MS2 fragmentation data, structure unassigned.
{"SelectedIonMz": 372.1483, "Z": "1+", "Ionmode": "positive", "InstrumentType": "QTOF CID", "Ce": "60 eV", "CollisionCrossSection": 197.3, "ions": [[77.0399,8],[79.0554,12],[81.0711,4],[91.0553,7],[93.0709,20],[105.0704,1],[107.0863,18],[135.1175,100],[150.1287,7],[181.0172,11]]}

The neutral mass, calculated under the [M+H]+ assumption, is 372.1483 - 1.0073 = 371.1410 Da.
78 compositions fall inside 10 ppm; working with C20H22ClN3O2 (+2.6 ppm; RDBE 11).
Proposed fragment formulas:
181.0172 C8H6ClN2O+, loss of C12H17NO
135.1175 C10H15+, loss of C10H8ClN3O2
107.0863 C8H11+, loss of C12H12ClN3O2
93.0709 C7H9+, loss of C13H14ClN3O2
79.0554 C6H7+, loss of C14H16ClN3O2
Substructures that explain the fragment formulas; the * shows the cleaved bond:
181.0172 *n1cnc2ccc(Cl)cc2c1=O
135.1175 *C12CC3CC(CC(C3)C1)C2
The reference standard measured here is N-(adamantan-1-yl)-2-(6-chloro-4-oxo-3,4-dihydroquinazolin-3-yl)acetamide, C20H22ClN3O2, O=C(Cn1cnc2ccc(Cl)cc2c1=O)NC12CC3CC(CC(C3)C1)C2.
